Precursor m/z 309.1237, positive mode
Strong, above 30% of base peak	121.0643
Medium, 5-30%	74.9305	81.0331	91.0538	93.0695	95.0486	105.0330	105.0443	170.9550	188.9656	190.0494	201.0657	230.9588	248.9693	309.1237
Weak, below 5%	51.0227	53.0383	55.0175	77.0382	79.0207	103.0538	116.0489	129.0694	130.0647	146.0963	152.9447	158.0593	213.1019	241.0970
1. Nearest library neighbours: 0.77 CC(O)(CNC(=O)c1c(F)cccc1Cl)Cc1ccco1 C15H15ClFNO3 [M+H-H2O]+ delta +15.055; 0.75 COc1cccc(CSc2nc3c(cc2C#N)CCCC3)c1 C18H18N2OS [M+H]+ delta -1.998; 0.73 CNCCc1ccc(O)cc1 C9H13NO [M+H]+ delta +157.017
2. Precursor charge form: [M+H-H2O]+
3. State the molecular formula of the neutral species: C18H18N2O4
4. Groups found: amide; alcohol; benzene ring; furan
5. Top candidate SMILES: CC(O)(CNC(=O)c1cc(-c2ccccc2)on1)Cc1ccco1
6. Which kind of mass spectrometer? Orbitrap ID-X
7. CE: stepped or merged NCE 15/20/60
